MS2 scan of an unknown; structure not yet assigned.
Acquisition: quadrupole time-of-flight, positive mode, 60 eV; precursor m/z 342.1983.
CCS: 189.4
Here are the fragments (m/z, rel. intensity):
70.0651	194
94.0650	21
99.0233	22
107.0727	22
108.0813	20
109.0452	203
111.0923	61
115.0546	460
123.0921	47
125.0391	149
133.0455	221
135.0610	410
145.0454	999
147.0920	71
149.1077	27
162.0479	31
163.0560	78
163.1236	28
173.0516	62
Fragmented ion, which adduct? [M+H]+. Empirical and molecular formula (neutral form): C20H24FN3O. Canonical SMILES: Cc1nn(C)c(C)c1C1CCCN1C(=O)C1CC1c1ccc(F)cc1. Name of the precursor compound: 4-{1-[2-(4-fluorophenyl)cyclopropanecarbonyl]pyrrolidin-2-yl}-1,3,5-trimethyl-1H-pyrazole.
